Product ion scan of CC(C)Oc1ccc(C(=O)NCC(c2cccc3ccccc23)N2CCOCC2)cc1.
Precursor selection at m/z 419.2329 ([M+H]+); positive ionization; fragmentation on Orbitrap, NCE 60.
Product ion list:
# s > 30 %
121.028 [C7H5O2+]
# m 5–30 %
149.023 163.075 [C10H11O2+]
# w ≤ 5 %
57.070 [C4H9+] 71.085
